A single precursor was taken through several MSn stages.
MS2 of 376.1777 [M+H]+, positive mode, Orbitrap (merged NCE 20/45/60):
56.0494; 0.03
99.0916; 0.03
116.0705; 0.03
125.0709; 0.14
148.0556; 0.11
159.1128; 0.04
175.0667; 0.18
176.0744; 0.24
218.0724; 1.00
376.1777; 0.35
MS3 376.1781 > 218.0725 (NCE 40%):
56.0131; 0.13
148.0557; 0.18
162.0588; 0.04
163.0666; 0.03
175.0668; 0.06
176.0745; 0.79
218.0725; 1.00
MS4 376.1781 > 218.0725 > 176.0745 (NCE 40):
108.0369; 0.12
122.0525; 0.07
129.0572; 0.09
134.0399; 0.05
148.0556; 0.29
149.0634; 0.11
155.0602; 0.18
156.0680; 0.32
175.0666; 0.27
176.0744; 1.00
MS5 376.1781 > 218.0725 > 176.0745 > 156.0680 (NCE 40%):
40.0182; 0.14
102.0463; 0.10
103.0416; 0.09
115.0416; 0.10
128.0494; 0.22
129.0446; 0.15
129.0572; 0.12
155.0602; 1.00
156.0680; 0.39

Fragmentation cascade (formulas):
C18H23FN5O3+ -(C7H14N2O2)-> C11H9FN3O+ -(CNO)-> C10H9FN2+ -(FH)-> C10H8N2+
Question: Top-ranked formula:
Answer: C18H22FN5O3
Question: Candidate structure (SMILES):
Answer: COCC(=O)N1CCN(C(=O)NCc2ccc(-n3ccnc3)c(F)c2)CC1
Question: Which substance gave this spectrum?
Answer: N-{[3-fluoro-4-(1H-imidazol-1-yl)phenyl]methyl}-4-(2-methoxyacetyl)piperazine-1-carboxamide
